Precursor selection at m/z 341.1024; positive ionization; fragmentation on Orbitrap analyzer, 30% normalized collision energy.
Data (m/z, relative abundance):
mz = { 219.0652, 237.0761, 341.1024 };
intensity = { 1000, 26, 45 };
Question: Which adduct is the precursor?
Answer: [M+H]+
Question: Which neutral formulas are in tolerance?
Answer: C12H22ClN2O5P (-1.1 ppm), C19H16O6 (+1.3 ppm), C13H9FN10O (+1.9 ppm), C7H16F4N6O3S (+3.1 ppm), C18H11F3N4 (+4.5 ppm); 44 CHNOPSFCl formulas within 5 ppm
Question: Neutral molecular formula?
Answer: C19H16O6
Question: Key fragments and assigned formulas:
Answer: 219.0652 C12H11O4+
Question: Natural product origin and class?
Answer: Polyketides > Chromanes > Chromones
Question: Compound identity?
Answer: Methylophiopogonone A
Question: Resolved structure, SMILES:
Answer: c1cc2c(cc1Cc1coc3c(C)c(O)c(C)c(O)c3c1=O)OCO2
